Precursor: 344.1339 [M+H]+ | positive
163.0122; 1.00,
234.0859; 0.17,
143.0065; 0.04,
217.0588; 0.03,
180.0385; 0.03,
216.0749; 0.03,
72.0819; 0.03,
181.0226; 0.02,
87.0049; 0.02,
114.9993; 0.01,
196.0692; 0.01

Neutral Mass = 343.1256
Candidate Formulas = C11H26ClN5OS2 (-0.3 ppm), C16H20ClF2N3O (+1.0 ppm), C14H16F3N5O2 (+3.0 ppm), C15H25Cl2F2NO (-4.4 ppm); 57 CHNOPSFCl formulas within 10 ppm
Formula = C14H16F3N5O2
Groups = amide, pyrazole, trifluoromethyl
Smiles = CC(C)C(NC(=O)c1cc(C(F)(F)F)n[nH]1)c1nc(C2CC2)no1
Name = N-[1-(3-cyclopropyl-1,2,4-oxadiazol-5-yl)-2-methylpropyl]-3-(trifluoromethyl)-1H-pyrazole-5-carboxamide
Instrument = Bruker timsTOF Pro 2
Collision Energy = 40 eV
Ccs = 177.7
